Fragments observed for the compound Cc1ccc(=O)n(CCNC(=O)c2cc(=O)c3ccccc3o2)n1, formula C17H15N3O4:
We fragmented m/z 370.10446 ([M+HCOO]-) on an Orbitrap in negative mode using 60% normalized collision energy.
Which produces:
mz[44.99768]=54
mz[101.03909]=7
mz[109.04015]=28
mz[145.02875]=100
